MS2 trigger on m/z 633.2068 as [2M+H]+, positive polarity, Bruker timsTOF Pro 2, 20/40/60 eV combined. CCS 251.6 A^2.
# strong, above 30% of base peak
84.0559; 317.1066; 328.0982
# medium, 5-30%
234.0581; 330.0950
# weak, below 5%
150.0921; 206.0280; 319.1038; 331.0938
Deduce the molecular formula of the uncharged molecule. C15H16N4O2S. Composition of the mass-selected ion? C30H33N8O4S2+. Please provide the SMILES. CCOC(=O)c1cc2cc(NCc3nncn3C)ccc2s1.
